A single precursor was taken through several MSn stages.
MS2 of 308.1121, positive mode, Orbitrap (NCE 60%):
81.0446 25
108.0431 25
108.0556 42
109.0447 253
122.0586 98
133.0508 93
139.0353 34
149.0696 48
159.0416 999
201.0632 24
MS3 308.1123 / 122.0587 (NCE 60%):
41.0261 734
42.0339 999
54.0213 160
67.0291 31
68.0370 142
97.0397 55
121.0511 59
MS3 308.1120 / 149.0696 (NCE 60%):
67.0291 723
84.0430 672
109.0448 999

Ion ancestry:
C14H13F3N5+, minus C8H6F3 gives C6H7N5+
Adduct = [M+H]+
Formula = C14H12F3N5
Smiles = Cc1cc(NCc2ccc(C(F)(F)F)cc2)n2ncnc2n1
